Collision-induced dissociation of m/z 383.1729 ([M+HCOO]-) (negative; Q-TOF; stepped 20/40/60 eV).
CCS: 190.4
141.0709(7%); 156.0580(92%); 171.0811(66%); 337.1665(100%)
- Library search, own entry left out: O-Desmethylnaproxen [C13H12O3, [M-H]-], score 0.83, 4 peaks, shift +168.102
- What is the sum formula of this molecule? C19H22N4O2
- Resolved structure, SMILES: COc1ccc2cccc(CC(=O)NC(C)CCn3cncn3)c2c1
